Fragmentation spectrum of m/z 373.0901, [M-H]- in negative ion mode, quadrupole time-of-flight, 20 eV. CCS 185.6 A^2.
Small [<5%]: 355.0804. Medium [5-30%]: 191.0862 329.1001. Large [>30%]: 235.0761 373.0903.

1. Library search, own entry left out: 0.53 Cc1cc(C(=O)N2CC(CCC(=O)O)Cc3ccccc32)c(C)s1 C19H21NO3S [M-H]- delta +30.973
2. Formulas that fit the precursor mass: C15H22N2O5S2 (+1.0 ppm), C14H9F3N10 (+2.7 ppm), C15H14F4N4O3 (-7.6 ppm); 147 CHNOPSFCl formulas within 10 ppm
3. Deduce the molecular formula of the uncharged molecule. C15H22N2O5S2
4. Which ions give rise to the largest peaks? 329.1001 C14H21N2O3S2-, 235.0761 C8H15N2O4S-, 191.0862 C7H15N2O2S-
5. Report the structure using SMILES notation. O=S(C)(=O)N1CCC(N(CC(=O)O)C(=O)C(C)c2cccs2)CC1
